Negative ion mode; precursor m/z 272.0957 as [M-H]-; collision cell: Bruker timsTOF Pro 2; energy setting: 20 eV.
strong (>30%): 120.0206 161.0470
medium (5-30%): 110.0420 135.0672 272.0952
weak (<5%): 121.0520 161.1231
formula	C13H12FN5O
fragments	161.0470 C7H5N4O-; 135.0672 C6H7N4-; 110.0420 C6H5FN-
groups	amide, nitrile, benzene ring, pyrazole, aryl fluoride
smiles	Cc1nn(CC(=O)Nc2ccc(F)cc2)c(N)c1C#N
